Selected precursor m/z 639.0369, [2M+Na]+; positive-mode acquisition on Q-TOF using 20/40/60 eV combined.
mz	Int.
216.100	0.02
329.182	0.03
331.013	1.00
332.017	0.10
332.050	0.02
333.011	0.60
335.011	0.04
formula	C13H10Cl2N4O
